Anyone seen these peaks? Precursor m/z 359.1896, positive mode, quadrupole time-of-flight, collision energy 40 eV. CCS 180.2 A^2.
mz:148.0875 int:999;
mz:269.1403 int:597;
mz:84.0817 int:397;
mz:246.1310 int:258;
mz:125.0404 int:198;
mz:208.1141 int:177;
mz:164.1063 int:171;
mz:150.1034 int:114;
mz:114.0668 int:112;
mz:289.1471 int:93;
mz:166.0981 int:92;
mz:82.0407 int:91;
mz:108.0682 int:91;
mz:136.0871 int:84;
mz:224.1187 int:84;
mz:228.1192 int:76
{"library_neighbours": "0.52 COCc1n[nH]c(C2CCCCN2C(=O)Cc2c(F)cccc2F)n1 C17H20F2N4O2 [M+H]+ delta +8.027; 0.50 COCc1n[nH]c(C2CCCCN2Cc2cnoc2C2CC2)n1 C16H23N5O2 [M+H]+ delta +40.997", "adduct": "[M+H]+", "candidate_formulas": "C13H25F3N4O4 (-1.3 ppm), C16H24F2N4O3 (+1.9 ppm), C10H27ClN8O4 (-5.7 ppm), C18H31ClN2OS (-6.3 ppm); 58 CHNOPSFCl formulas within 10 ppm", "formula": "C16H24F2N4O3", "diagnostic_ions": "84.0817 = tetrahydropyridinium (piperidine type)", "groups": "amide, alcohol, methoxy, piperidine", "smiles": "COCc1n[nH]c(C2CCCCN2C(=O)C(F)(F)C2(O)CCCC2)n1"}
